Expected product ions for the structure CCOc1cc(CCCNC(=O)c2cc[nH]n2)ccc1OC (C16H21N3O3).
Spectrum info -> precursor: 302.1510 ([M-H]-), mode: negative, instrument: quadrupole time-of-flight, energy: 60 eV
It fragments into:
[67.030, 4](C3H3N2-) [93.033, 6](C6H5O-) [94.039, 4] [107.051, 4](C7H7O-) [119.051, 7](C8H7O-) [121.029, 10](C7H5O2-) [134.037, 61] [135.045, 100](C8H7O2-) [150.093, 3](C9H12NO-)
CCS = 172.1
